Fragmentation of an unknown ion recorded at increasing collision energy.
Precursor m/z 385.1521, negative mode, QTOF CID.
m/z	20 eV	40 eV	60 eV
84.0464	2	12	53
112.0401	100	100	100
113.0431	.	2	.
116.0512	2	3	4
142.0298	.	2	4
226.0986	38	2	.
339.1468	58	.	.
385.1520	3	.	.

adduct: [M+HCOO]-
fragments: 339.1468 C18H19N4O3-, 226.0986 C13H12N3O-, 112.0401 C5H6NO2-, 84.0464 C4H6NO-
formula: C18H20N4O3
smiles: CNC(=O)C1CC(=O)N(C2CN(C(=O)Cc3cccc(C#N)c3)C2)C1
name: 1-{1-[2-(3-cyanophenyl)acetyl]azetidin-3-yl}-N-methyl-5-oxopyrrolidine-3-carboxamide
